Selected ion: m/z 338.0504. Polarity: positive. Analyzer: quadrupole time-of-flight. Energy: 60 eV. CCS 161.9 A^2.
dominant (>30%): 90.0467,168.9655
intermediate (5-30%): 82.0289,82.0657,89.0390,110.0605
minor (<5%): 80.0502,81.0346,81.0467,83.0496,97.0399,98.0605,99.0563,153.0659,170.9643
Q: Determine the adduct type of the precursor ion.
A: [M+H]+
Q: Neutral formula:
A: C14H16BrN3O2
Q: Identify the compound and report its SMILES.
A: CCc1cc(CNC(=O)NCc2cccc(Br)c2)on1
